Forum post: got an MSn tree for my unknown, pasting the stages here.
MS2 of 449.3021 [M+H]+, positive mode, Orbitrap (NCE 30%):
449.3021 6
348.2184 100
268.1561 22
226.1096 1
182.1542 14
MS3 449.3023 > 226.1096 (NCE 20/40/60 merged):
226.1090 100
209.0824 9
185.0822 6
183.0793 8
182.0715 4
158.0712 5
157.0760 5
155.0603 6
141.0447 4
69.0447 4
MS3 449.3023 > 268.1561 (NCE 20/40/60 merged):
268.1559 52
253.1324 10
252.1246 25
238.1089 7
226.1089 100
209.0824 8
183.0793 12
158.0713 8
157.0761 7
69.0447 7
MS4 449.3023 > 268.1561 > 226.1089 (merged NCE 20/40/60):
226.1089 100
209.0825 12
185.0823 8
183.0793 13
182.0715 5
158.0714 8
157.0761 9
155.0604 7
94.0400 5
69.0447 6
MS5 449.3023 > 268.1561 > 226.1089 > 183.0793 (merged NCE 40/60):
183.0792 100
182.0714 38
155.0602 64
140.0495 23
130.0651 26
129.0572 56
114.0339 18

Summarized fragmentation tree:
C26H37N6O+ -(C14H25NO)-> C12H12N5+
C26H37N6O+ -(C11H19NO)-> C15H18N5+ -(C3H6)-> C12H12N5+ -(CH3N2)-> C11H9N3+
FORMULA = C26H36N6O
CLASS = Indazoles
SMILES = CC(C)c1c2cc(-c3ccnc(NC4CCC(NC5CCOCC5)CC4)n3)ccc2nn1C
